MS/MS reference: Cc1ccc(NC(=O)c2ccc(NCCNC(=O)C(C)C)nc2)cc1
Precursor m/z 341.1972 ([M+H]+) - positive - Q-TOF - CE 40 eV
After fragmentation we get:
less abundant (5-30%)	323.1865 228.1137 164.0822 147.0553 121.0402 119.0609
abundant (30-100%)	254.1293 114.0917
